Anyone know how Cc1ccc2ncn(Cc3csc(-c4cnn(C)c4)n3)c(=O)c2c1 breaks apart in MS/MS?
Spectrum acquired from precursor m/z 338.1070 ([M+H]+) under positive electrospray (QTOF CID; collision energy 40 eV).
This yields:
large: [178.0440 [C8H8N3S+],108.0560]
medium: [180.0403,70.9954]
small: [163.0200,162.0131 [C7H4N3S+],151.0322]
Ion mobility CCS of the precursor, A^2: 180.2
